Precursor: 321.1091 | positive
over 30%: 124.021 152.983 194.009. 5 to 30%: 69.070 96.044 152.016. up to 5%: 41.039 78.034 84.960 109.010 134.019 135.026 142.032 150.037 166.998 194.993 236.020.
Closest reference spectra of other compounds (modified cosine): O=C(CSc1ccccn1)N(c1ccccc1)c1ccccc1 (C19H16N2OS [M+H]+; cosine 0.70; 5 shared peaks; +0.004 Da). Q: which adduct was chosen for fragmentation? [M+H]+. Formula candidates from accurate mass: C16H20N2OS2 (+0.4 ppm), C12H23ClF2O3S (-2.0 ppm), C14H21ClO6 (-2.6 ppm), C9H18F2N2O8 (-4.1 ppm); 34 CHNOPSFCl formulas within 5 ppm. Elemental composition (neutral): C16H20N2OS2. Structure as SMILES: Cc1nc(-c2cccs2)c(CCC(=O)NC2CCCC2)s1. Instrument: Orbitrap ID-X. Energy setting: 60% (normalized).
